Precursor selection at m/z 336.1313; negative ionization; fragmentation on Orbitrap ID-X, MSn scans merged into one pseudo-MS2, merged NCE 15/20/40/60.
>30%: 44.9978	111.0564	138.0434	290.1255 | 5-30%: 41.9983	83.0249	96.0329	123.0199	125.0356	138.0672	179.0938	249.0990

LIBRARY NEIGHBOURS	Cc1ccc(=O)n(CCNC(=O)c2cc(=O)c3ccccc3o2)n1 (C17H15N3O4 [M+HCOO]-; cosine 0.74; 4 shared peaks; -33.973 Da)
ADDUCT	[M+HCOO]-
NEUTRAL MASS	291.1331
FORMULA	C13H17N5O3
DIAGNOSTIC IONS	41.9983 = cyanate
SMILES	Cc1noc(C)c1NC(=O)Cn1nc2n(c1=O)CCCC2
